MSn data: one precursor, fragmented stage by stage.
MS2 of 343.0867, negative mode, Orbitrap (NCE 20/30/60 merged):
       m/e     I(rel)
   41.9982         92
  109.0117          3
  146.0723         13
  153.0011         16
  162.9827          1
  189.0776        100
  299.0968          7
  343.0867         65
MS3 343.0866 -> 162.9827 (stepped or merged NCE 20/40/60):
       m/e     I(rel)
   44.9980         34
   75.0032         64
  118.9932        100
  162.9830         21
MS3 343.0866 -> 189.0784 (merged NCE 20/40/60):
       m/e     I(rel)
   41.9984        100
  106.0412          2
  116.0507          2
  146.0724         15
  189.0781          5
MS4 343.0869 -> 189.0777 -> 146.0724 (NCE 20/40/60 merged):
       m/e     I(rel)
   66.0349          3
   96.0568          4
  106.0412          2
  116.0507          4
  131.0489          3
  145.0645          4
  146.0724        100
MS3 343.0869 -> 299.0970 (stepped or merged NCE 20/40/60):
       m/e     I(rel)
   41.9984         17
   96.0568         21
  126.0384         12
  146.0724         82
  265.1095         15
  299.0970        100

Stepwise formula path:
C16H15N4O3S- -(C7H6O2S)-> C9H9N4O- -(CHNO)-> C8H8N3-
C16H15N4O3S- -(CO2)-> C15H15N4OS-
Question: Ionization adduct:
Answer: [M-H]-
Question: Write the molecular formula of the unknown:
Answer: C16H16N4O3S
Question: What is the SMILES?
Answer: Cc1cc2ncc(C(=O)NC(CC(=O)O)c3cccs3)c(C)n2n1
